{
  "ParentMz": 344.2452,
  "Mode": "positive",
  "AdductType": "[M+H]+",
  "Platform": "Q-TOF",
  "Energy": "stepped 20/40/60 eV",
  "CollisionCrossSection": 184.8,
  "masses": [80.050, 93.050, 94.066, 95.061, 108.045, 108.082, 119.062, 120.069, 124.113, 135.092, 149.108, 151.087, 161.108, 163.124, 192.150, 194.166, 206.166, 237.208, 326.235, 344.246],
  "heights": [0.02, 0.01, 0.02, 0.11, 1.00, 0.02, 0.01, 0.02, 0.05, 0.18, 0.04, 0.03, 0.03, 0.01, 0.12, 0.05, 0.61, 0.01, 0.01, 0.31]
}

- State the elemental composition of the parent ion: C19H30N5O+
- Formula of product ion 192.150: C11H18N3+
- Elemental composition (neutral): C19H29N5O
- What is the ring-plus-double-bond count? 8
- Write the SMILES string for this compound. CCN1CCCC(CN(C)C(=O)c2cc[nH]c2C)C1c1cnn(C)c1
- Assigned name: N-{[(2R,3S)-1-ethyl-2-(1-methyl-1H-pyrazol-4-yl)piperidin-3-yl]methyl}-N,2-dimethyl-1H-pyrrole-3-carboxamide
